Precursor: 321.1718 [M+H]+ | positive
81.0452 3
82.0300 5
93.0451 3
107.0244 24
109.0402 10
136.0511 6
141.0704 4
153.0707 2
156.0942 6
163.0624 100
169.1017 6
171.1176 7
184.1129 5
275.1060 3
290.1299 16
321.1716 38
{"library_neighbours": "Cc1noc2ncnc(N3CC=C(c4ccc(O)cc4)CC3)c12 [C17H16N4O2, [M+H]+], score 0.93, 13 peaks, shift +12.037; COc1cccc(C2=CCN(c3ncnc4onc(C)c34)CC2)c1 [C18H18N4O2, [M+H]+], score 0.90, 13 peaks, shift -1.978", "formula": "C19H20N4O", "fragments": "290.1299 C18H16N3O+, 184.1129 C13H14N+, 171.1176 C13H15+, 169.1017 C13H13+, 163.0624 C7H7N4O+, 156.0942 C12H12+, 141.0704 C11H9+, 136.0511 C6H6N3O+", "smiles": "Cc1cc(C)cc(C2=CCN(c3ncnc4onc(C)c34)CC2)c1", "instrument": "Bruker timsTOF Pro 2", "collision_energy": "20/40/60 eV combined", "ccs": "186.3"}
